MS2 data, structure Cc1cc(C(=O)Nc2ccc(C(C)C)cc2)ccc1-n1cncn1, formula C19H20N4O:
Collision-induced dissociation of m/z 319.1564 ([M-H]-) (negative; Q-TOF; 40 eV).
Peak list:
68.026,22[C2H2N3-] 131.062,5 157.064,10 158.072,100[C9H8N3-] 303.126,9[C18H15N4O-]
319.157,3[C19H19N4O-]
CCS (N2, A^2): 189.3
